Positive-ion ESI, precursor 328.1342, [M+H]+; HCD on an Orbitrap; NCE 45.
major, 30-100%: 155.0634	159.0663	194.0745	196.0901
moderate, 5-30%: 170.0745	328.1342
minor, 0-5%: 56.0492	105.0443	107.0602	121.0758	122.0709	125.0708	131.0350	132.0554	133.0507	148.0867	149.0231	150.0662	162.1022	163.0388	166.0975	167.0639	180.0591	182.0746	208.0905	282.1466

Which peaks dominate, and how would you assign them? 196.0901 C9H14N3S+; 194.0745 C9H12N3S+; 170.0745 C7H12N3S+; 159.0663 C8H7N4+; 148.0867 C8H10N3+
Annotation, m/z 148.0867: C8H10N3+
For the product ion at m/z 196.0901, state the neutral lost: C6H4N4
Candidate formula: C15H17N7S
Sum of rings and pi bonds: 11
SMILES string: CSc1nc(C)cc(N(C)C2CN(c3nccnc3C#N)C2)n1
Molecule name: 3-(3-{methyl[6-methyl-2-(methylsulfanyl)pyrimidin-4-yl]amino}azetidin-1-yl)pyrazine-2-carbonitrile
